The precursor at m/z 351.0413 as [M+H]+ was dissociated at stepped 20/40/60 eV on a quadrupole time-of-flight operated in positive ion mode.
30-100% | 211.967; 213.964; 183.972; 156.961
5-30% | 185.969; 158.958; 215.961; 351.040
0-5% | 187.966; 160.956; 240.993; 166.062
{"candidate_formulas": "C15H12Cl2N4O2 (+0.8 ppm), C10H15Cl2F3N4S (-1.8 ppm), C8H14ClF2N4O5P (-5.2 ppm); 144 CHNOPSFCl formulas within 10 ppm", "formula": "C15H12Cl2N4O2", "smiles": "O=C(NCc1nc(C2CC2)no1)c1[nH]c2ccc(Cl)cc2c1Cl"}
